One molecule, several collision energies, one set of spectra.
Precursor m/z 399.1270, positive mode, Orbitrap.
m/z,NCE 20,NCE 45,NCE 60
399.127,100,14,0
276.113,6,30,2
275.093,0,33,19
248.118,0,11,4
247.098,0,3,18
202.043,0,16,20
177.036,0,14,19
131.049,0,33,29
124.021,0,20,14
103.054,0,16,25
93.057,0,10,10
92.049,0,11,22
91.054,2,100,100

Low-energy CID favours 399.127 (C23H19N4OS+), whereas high-energy CID favours 91.054 (C7H7+).
Note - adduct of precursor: [M+H]+
Dominant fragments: 276.113 C17H14N3O+; 248.118 C16H14N3+; 202.043 C10H8N3S+; 177.036 C8H7N3S+; 131.049 C9H7O+; 124.021 C6H6NS+; 103.054 C8H7+; 93.057 C6H7N+
Elemental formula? C23H18N4OS
Give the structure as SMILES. O=C1C(Cc2ccccc2)N=C2c3ccccc3N=C(SCc3ccncc3)N12
